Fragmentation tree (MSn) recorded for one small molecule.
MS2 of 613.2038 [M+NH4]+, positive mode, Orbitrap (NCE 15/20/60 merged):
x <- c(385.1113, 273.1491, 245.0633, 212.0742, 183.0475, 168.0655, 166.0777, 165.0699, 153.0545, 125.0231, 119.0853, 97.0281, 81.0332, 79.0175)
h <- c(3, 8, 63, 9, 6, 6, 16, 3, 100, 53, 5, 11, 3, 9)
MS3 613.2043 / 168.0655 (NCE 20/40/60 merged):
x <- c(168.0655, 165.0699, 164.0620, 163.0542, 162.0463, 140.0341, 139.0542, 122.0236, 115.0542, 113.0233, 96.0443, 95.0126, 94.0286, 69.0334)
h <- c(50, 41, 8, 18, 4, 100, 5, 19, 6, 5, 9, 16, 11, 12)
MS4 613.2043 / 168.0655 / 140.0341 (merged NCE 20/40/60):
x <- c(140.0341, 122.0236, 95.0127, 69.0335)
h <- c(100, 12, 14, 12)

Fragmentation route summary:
C31H37N2O7S2+, minus C23H27NO4S2 gives C8H10NO3+, minus C2H4 gives C6H6NO3+
- What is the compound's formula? C31H33NO7S2
- Compound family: Biphenyls and derivatives
- Inferred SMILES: CCOC(=O)c1ccc(CN(Cc2ccc(-c3cccc(S(C)(=O)=O)c3)cc2)S(=O)(=O)c2c(C)cc(C)cc2C)o1
